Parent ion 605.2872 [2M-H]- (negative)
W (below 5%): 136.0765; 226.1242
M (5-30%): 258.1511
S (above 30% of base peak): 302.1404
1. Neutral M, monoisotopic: 303.1471
2. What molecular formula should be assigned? C17H21NO4
3. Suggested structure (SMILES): COCc1cc(NC(=O)CC2=CCCCC2)cc(C(=O)O)c1
4. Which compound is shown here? 3-[2-(cyclohex-1-en-1-yl)acetamido]-5-(methoxymethyl)benzoic acid
5. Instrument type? Bruker timsTOF Pro 2
6. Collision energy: 40 eV
7. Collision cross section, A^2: 256.1
